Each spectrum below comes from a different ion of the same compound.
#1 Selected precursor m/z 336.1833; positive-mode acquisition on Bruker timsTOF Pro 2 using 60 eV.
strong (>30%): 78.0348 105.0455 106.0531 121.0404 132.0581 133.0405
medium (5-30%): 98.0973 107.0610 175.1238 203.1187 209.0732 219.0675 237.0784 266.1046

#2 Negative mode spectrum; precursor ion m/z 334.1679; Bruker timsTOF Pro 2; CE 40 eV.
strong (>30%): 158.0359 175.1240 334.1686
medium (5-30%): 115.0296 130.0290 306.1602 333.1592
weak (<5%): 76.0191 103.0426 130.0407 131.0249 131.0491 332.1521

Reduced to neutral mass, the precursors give 335.1760 from 336.1833 as [M+H]+, 335.1752 from 334.1679 as [M-H]-.
- Elemental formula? C19H21N5O
- Top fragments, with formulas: from the [M+H]+ precursor, 133.0405 C7H5N2O+, 132.0581 C7H6N3+, 106.0531 C6H6N2+, 105.0455 C6H5N2+, 78.0348 C5H4N+
- Enter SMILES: CC1CCN(c2ccc(C(=O)Nc3ccc4[nH]ncc4c3)cn2)CC1
